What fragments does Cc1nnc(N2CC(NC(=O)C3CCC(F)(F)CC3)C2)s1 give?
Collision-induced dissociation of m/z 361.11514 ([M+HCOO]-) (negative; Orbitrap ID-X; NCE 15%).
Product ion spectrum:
strong (>30%): 315.11005
medium (5-30%): 295.10388 44.99784
